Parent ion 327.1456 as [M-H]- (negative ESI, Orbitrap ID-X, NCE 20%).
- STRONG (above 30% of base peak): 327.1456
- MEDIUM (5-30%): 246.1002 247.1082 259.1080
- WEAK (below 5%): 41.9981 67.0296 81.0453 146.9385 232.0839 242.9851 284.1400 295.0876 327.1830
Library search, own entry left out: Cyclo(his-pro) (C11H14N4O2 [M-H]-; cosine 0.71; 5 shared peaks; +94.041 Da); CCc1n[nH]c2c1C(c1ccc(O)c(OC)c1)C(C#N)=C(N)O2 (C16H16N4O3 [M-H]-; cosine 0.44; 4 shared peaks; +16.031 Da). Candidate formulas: C15H22F2N4S (-1.4 ppm), C17H20N4O3 (-2.0 ppm), C16H24O7 (+2.1 ppm), C17H23ClF2N2 (+3.3 ppm), C11H25ClN4O5 (+4.7 ppm); 24 CHNOPSFCl formulas within 5 ppm. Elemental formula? C17H20N4O3. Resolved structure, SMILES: c1(CC2NC(=O)N(CCCc3cccc(OC)c3)C2=O)cnc[nH]1.
